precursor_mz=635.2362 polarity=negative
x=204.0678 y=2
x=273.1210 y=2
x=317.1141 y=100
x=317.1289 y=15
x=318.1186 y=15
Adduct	[2M-H]-
Formula	C16H18N2O5
Smiles	O=C(O)C1CN(C(=O)c2cccc(N3CCCC3=O)c2)CCO1
Instrument	Bruker timsTOF Pro 2
Collision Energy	40 eV
Ccs	237.4
